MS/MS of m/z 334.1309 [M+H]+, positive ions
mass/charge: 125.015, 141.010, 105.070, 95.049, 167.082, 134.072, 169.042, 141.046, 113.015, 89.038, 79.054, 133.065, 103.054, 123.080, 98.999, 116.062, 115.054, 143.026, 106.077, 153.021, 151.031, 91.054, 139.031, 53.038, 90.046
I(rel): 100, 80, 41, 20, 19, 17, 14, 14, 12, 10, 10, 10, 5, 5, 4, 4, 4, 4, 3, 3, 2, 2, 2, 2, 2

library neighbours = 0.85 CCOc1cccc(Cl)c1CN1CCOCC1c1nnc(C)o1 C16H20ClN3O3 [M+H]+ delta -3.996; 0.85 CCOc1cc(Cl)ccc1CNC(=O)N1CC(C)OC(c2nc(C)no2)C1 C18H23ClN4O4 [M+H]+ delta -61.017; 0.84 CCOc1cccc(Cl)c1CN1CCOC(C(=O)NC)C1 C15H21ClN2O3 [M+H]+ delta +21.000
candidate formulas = C16H20N3O3P (-1.8 ppm), C17H20ClN3O2 (-2.3 ppm), C9H17FN9O2P (+2.8 ppm); 29 CHNOPSFCl formulas within 5 ppm
formula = C17H20ClN3O2
groups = amide, benzene ring, pyrazole, aryl chloride
name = N-[(4-chloro-2-ethoxyphenyl)methyl]-5-cyclopropyl-1-methyl-1H-pyrazole-3-carboxamide
smiles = CCOc1cc(Cl)ccc1CNC(=O)c1cc(C2CC2)n(C)n1
instrument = Orbitrap ID-X
collision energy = NCE 60%
